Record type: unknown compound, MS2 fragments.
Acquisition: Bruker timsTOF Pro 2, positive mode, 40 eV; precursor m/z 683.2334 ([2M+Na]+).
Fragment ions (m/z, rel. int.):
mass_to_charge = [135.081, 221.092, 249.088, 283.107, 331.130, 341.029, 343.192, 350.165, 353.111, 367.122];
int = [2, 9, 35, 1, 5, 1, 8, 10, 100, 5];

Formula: C17H18N2O5
Smiles: Cc1ccc(C2CCCN2C(=O)COc2ccc([N+](=O)[O-])cc2)o1
